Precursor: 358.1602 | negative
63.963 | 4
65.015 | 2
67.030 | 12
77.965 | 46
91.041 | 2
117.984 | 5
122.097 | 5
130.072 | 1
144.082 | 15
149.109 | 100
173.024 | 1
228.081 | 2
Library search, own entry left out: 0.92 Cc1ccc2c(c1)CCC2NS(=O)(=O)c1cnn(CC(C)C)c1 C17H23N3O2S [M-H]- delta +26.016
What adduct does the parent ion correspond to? [M-H]-
Mass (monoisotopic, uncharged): 359.1667
Neutral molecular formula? C19H25N3O2S
Fragment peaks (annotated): 149.109 C9H13N2-; 144.082 C10H10N-; 77.965 NO2S-
Double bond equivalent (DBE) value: 9
Propose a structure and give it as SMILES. c1(C)ccc2c(c1)CCC2NS(=O)(=O)c1cnn(C2CCCCC2)c1
Which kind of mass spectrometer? Bruker timsTOF Pro 2
CE: 60 eV
CCS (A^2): 195.9
